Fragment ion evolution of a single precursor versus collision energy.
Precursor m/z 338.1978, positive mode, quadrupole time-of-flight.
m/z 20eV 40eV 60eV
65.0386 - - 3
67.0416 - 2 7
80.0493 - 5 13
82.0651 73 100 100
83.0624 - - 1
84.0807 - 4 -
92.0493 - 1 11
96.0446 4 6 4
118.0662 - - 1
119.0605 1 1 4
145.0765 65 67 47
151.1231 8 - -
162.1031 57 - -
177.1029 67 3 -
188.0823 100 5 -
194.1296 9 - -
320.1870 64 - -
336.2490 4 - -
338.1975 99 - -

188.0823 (C10H10N3O+) dominates at low energy and 82.0651 (C5H8N+) at high energy.
- Selected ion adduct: [M+H]+
- Fragment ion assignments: 320.1870 C19H22N5+, 188.0823 C10H10N3O+, 177.1029 C10H13N2O+, 162.1031 C9H12N3+, 145.0765 C9H9N2+, 92.0493 C6H6N+, 82.0651 C5H8N+, 80.0493 C5H6N+
- Write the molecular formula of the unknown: C19H23N5O
- Structure, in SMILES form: C(C)(NC(=O)c1cccn1C1CCNCC1)c1nc2ccccc2[nH]1
